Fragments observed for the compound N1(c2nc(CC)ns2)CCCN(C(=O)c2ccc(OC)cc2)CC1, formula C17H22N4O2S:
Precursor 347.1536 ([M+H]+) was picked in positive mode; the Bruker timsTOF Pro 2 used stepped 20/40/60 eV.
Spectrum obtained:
|Peak m/z|rel_int|
|:-:|:-:|
|347.1543|14|
|135.0448|100|
|107.0496|9|
|92.0260|7|
|77.0387|15|
Collision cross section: 176.8
